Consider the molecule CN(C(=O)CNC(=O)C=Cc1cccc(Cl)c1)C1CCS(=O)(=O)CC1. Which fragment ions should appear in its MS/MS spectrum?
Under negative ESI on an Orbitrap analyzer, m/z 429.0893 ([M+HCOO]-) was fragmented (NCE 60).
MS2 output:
m/z | I | Annotation
41.998 | 0.07 | CNO-
44.998 | 0.14 | 
63.962 | 0.59 | 
64.970 | 0.25 | 
85.040 | 0.06 | 
91.030 | 0.12 | 
128.008 | 0.44 | 
132.044 | 0.24 | 
133.052 | 0.51 | 
158.061 | 0.40 | 
216.125 | 1.00 | 
220.016 | 0.07 | 
